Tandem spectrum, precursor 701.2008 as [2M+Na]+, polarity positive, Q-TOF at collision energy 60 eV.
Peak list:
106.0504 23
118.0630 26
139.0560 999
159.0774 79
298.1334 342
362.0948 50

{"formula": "C15H18FN3O3S", "smiles": "COc1ccc(CS(=O)(=O)c2nnc3n2CCCCC3)cc1F", "name": "3-[(3-fluoro-4-methoxyphenyl)methanesulfonyl]-5H,6H,7H,8H,9H-[1,2,4]triazolo[4,3-a]azepine"}
